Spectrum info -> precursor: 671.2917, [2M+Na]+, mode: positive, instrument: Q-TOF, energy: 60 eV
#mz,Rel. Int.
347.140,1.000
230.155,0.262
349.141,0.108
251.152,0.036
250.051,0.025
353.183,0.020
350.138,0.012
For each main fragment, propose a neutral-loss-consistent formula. 347.140 C16H24N2NaO3S+, 251.152 C15H20N2Na+
Candidate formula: C16H24N2O3S
Identify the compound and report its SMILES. Cc1ccc(C(=O)N2CCCCC2CNS(C)(=O)=O)c(C)c1
